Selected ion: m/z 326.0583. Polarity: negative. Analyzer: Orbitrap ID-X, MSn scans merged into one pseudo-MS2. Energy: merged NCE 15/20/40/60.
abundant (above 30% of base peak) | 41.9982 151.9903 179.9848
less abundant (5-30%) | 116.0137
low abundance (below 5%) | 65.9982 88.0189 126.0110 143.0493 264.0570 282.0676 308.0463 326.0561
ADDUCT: [M-H]-
NEUTRAL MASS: 327.0662
CANDIDATE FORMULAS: C9H18N3O6PS (+0.6 ppm), C16H16ClF2NS (-1.3 ppm), C17H14NO4P (-1.4 ppm), C18H14ClNO3 (-2.0 ppm), C13H23Cl2NS2 (+2.1 ppm); 40 CHNOPSFCl formulas within 5 ppm
FORMULA: C18H14ClNO3
SMILES: O=C1c2ccccc2CCC1C1(O)C(=O)Nc2ccc(Cl)cc21
